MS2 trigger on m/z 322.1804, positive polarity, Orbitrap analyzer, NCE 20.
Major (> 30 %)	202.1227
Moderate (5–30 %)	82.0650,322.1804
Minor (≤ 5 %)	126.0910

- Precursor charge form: [M+H]+
- Empirical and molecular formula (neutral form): C21H23NO2
- Main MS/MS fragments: 202.1227 C13H16NO+; 82.0650 C5H8N+
- Assigned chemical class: Organic oxygen compounds / Organooxygen compounds
- Natural-product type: Alkaloids > Lysine alkaloids
- What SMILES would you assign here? O=C(CC1CCCC(CC(=O)c2ccccc2)N1)c1ccccc1
- Any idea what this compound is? 2-(6-phenacylpiperidin-2-yl)-1-phenylethanone
